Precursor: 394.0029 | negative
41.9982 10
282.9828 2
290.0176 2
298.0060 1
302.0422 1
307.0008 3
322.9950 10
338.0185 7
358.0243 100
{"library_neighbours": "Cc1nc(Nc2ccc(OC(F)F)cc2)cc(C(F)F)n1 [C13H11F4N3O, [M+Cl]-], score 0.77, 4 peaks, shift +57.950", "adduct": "[M+Cl]-", "formula": "C16H10ClF4NO2", "precursor_ion": "C16H10Cl2F4NO2-", "diagnostic_ions": "41.9982 = cyanate", "smiles": "COc1ccc(Cl)cc1C1(F)C(=O)Nc2cc(C(F)(F)F)ccc21", "name": "Flindokalner", "instrument": "Orbitrap ID-X, MSn scans merged into one pseudo-MS2", "collision_energy": "stepped or merged NCE 15/20/40/60"}
